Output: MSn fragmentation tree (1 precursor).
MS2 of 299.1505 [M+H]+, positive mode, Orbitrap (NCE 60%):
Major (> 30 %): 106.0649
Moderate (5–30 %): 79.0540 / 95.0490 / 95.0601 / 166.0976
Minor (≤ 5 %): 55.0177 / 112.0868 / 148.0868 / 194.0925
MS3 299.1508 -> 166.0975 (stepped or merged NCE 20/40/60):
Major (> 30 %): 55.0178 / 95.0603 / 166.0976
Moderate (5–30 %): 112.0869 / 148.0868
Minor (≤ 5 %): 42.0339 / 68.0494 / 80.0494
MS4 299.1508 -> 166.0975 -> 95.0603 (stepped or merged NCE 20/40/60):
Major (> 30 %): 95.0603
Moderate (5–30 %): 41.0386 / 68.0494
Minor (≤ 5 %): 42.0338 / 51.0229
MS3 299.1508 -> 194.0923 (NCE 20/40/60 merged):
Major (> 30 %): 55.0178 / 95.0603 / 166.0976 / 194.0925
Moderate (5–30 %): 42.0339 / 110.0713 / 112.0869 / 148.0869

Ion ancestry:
C16H19N4O2+ -(C8H7NO)-> C8H12N3O+ -(C3H5NO)-> C5H7N2+
C16H19N4O2+ -(C7H7N)-> C9H12N3O2+
Q: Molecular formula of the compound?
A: C16H18N4O2
Q: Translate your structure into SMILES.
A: c1(C)n[nH]c(C)c1NC(=O)C1CC(=O)N(c2ccccc2)C1
